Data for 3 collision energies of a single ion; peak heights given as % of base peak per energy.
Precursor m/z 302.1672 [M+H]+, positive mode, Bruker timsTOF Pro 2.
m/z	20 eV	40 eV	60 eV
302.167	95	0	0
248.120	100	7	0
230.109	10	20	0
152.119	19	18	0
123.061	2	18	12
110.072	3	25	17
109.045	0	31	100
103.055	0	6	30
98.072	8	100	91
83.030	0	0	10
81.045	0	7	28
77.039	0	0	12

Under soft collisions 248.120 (C13H15FN3O+) leads; under hard collisions 109.045 (C7H6F+) leads.
Fragments: 248.120 C13H15FN3O+; 230.109 C13H13FN3+; 152.119 C8H14N3+; 123.061 C8H8F+; 109.045 C7H6F+; 103.055 C8H7+; 98.072 C4H8N3+; 81.045 C4H5N2+
Formula: C17H20FN3O
Smiles: Cc1cnn(CC2CC2)c1NC(=O)CCc1ccc(F)cc1
